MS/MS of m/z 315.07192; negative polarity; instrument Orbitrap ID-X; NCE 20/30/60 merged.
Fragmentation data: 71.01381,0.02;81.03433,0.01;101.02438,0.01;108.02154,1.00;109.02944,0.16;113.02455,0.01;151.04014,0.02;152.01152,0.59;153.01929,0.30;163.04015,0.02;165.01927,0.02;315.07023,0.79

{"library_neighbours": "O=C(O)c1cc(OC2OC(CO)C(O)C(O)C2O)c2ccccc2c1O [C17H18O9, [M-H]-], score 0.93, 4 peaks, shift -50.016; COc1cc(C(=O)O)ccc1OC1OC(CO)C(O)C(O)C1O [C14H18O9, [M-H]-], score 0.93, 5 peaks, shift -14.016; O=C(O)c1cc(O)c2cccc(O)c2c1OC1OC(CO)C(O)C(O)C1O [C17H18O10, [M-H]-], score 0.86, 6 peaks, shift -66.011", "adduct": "[M-H]-", "candidate_formulas": "C13H16O9 (-0.7 ppm), C7H15ClF2N8S (-1.6 ppm), C16H19Cl2FO (-1.6 ppm), C19H18Cl2 (+2.0 ppm), C12H14F2N4O2S (-4.3 ppm); 34 CHNOPSFCl formulas within 5 ppm", "formula": "C13H16O9", "neutral_losses": "C6H10O5 (an anhydrohexose) to 153.01929", "class": "Organooxygen compounds / Carbohydrates and carbohydrate conjugates", "smiles": "O=C(O)c1cc(OC2OC(CO)C(O)C(O)C2O)ccc1O"}
